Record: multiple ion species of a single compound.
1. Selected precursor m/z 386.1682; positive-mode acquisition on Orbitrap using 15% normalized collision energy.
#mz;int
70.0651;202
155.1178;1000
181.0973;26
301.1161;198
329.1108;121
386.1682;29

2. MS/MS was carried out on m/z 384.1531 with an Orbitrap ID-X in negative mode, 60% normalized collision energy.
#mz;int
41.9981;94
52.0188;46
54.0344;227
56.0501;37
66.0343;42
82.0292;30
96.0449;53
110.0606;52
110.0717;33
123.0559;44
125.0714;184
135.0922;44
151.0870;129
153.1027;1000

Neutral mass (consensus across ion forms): 385.1609 from 386.1682 as [M+H]+; 385.1604 from 384.1531 as [M-H]-
{"formula": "C18H22F3N3O3", "fragments": "from the [M+H]+ precursor, 329.1108 C15H16F3N2O3+, 301.1161 C14H16F3N2O2+, 155.1178 C8H15N2O+, 70.0651 C4H8N+", "smiles": "O=C(NC1CC1)C1CCCN1C(=O)NCCc1ccc(OC(F)(F)F)cc1"}
